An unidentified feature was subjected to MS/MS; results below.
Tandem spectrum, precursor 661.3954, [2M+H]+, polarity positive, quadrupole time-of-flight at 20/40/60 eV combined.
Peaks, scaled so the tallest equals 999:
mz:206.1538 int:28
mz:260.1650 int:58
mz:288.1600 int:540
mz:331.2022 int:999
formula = C19H26N2O3
smiles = CN1CC(C(=O)N2CCC(OCCCc3ccccc3)C2)CC1=O
